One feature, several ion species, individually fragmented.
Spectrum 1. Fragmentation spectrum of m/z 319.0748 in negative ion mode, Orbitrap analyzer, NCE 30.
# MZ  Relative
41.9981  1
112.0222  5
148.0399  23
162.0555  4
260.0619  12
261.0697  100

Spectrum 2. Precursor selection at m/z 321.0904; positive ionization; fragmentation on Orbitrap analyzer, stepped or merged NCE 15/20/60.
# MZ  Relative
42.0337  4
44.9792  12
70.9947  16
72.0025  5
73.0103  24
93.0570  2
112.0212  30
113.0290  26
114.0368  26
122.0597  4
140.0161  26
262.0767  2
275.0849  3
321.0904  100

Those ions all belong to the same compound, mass 320.0821 from 319.0748 as [M-H]-, 320.0831 from 321.0904 as [M+H]+.
- Deduce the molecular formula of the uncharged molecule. C15H16N2O4S
- Annotate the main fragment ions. from the [M+H]+ precursor, 140.0161 C6H6NOS+; 122.0597 C7H8NO+; 114.0368 C5H8NS+; 113.0290 C5H7NS+; 112.0212 C5H6NS+
- Predicted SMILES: Cc1nc(C)c(C(=O)Nc2ccc(OCC(=O)O)cc2C)s1
